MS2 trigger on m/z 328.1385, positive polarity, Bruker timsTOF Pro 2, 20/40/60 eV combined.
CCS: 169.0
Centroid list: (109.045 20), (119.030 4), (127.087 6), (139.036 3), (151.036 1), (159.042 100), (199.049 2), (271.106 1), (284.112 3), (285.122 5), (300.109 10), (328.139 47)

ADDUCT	[M+H]+
NEUTRAL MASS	327.1307
FRAGMENTS	300.109 C12H13F3N5O+; 159.042 C8H6F3+; 119.030 C8H4F+; 109.045 C7H6F+
FORMULA	C14H16F3N5O
SMILES	FC(F)(F)c1cccc(Cn2nnnc2N2CCCOCC2)c1
